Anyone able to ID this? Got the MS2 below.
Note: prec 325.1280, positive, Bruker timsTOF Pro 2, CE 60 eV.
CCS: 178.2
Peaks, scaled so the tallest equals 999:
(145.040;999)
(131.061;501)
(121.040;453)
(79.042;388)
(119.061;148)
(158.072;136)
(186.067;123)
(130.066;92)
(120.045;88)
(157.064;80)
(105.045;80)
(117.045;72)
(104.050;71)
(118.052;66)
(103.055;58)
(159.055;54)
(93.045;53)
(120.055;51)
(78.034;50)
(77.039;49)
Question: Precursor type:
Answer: [M+H]+
Question: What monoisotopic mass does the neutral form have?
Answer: 324.1198
Question: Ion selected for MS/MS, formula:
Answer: C15H16F3N4O+
Question: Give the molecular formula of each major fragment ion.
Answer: 186.067 C10H8N3O+; 159.055 C9H7N2O+; 145.040 C8H5N2O+; 130.066 C6H9FNO+; 121.040 C6H5N2O+
Question: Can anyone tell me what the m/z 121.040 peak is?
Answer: C6H5N2O+
Question: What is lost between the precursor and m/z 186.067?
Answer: C5H8F3N
Question: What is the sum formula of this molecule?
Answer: C15H15F3N4O
Question: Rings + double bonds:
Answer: 9
Question: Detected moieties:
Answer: amide, pyridine, pyrrolidine, pyrazole, trifluoromethyl
Question: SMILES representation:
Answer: Cc1c(C(=O)N2CCC(C(F)(F)F)C2)cnn1-c1ccncc1
Question: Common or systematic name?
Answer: 4-{5-methyl-4-[3-(trifluoromethyl)pyrrolidine-1-carbonyl]-1H-pyrazol-1-yl}pyridine
